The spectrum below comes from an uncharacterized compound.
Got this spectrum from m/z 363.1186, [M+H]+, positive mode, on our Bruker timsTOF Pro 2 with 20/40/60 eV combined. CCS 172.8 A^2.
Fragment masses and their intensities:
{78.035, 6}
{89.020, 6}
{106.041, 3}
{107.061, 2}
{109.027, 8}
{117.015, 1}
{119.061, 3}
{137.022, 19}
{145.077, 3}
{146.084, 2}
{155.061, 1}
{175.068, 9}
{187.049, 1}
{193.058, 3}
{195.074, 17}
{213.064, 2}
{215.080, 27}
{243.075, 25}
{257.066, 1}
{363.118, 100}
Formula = C16H13F3N6O
Smiles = FC(F)(F)C1(c2nc(-c3cnccn3)no2)CCN(c2ccccn2)C1
